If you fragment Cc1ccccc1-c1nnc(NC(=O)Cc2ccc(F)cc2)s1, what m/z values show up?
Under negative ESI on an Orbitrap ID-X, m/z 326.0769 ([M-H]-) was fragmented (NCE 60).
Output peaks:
177.0472 100
57.9754 56
135.0253 38 C8H4FO-
41.0142 19
72.9864 11
68.0014 3
190.0447 2 C9H8N3S-
